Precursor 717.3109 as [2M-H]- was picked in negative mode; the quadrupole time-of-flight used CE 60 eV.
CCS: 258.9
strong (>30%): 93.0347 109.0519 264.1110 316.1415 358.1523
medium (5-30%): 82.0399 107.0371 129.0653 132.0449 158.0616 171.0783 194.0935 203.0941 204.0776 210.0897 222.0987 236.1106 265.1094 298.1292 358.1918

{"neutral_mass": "359.1594", "formula": "C17H21N5O4", "smiles": "CC(=O)N1CC(O)CC1C(=O)NCc1nc(COc2ccccc2)n[nH]1"}
